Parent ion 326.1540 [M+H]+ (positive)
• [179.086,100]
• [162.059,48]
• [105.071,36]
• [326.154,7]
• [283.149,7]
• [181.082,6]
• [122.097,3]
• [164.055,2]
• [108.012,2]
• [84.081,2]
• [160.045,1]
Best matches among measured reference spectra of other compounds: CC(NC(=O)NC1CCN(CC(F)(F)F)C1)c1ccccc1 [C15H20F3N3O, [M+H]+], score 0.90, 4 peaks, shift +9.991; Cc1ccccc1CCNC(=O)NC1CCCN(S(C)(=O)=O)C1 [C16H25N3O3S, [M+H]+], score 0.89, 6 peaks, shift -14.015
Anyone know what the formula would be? C15H23N3O3S
SMILES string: Cc1ccccc1CNC(=O)NC1CCN(S(C)(=O)=O)CC1
Instrument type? Bruker timsTOF Pro 2
CE: 20 eV
Collision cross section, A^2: 171.8
